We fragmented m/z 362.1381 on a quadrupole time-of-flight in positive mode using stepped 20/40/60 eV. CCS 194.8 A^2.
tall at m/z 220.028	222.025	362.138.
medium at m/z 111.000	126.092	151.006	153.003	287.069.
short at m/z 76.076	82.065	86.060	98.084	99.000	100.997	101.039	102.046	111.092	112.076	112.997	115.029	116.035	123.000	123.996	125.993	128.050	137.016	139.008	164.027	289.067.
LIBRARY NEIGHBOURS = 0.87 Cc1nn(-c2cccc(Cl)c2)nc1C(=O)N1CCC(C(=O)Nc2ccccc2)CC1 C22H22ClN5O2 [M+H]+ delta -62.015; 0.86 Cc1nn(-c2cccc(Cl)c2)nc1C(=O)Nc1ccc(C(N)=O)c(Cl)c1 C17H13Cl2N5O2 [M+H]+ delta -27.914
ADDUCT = [M+H]+
FORMULA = C17H20ClN5O2
FRAGMENTS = 287.069 C14H12ClN4O+, 220.028 C10H7ClN3O+, 126.092 C7H12NO+, 111.000 C6H4Cl+, 76.076 C3H10NO+
SMILES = Cc1nn(-c2cccc(Cl)c2)nc1C(=O)N1CC2OCCN(C)C2C1
